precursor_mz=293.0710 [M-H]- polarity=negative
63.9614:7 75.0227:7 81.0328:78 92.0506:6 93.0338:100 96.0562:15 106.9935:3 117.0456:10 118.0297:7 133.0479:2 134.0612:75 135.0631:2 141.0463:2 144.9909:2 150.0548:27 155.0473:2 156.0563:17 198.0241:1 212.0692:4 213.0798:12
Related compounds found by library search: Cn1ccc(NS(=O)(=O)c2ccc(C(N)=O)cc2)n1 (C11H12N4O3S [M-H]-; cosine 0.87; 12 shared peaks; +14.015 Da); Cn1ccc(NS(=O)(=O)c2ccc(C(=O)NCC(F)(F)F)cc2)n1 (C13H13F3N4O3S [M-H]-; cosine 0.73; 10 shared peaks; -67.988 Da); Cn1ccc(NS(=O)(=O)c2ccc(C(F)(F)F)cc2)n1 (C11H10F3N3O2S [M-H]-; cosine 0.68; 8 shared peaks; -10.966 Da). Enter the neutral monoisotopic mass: 294.0787. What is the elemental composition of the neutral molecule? C12H14N4O3S. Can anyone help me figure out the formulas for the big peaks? 134.0612 C8H8NO-, 118.0297 C7H4NO-, 96.0562 C4H6N3-, 92.0506 C6H6N-, 75.0227 C6H3-, 63.9614 O2S-. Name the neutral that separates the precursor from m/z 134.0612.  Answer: C4H5N3O2S. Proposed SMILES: CNC(=O)c1ccc(S(=O)(=O)Nc2ccn(C)n2)cc1. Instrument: Bruker timsTOF Pro 2. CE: 60 eV. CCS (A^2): 170.1.
